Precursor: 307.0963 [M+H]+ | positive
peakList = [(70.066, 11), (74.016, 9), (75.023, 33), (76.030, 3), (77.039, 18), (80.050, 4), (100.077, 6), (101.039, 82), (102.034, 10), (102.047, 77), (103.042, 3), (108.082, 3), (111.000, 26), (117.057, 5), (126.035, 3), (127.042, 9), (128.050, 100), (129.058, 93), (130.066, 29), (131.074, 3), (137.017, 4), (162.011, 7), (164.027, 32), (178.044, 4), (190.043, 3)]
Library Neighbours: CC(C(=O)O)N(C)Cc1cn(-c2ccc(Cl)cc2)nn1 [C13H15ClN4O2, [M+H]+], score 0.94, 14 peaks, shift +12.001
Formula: C14H15ClN4O2
Fragments: 111.000 C6H4Cl+; 100.077 C5H10NO+; 80.050 C5H6N+; 77.039 C6H5+; 75.023 C6H3+; 74.016 C6H2+; 70.066 C4H8N+
Diagnostic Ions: 77.039 = phenyl; 70.066 = pyrrolinium (proline/pyrrolidine immonium)
Rdbe: 9
Groups: carboxylic acid, tertiary amine, benzene ring, pyrrolidine, aryl chloride
Smiles: O=C(O)C1CCCN1Cc1cn(-c2ccc(Cl)cc2)nn1
Instrument: Bruker timsTOF Pro 2
Collision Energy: 60 eV
Ccs: 174.5
